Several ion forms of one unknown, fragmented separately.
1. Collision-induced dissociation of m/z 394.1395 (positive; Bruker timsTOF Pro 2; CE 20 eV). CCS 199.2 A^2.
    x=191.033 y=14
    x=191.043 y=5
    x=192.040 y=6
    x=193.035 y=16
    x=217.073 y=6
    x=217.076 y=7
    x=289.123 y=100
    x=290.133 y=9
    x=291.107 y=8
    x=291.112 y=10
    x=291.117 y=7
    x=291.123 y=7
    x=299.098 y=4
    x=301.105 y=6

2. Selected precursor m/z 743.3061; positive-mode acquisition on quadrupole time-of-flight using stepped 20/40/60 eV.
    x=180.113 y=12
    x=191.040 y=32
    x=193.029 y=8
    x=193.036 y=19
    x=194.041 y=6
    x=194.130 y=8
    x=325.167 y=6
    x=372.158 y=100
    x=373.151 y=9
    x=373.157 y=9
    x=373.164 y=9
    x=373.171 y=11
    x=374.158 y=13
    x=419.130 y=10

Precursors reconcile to 371.1503 from 394.1395 as [M+Na]+, 371.1494 from 743.3061 as [2M+H]+.
formula	C19H22ClN5O
fragments	from the [M+Na]+ precursor, 291.112 C16H13N5O+, 289.123 C15H18ClN4+, 217.073 C13H10N2Na+
smiles	Cc1cc(CN2CCN(Cc3cnn(-c4ccc(Cl)cc4)c3)CC2)no1
name	1-{[1-(4-chlorophenyl)-1H-pyrazol-4-yl]methyl}-4-[(5-methyl-1,2-oxazol-3-yl)methyl]piperazine
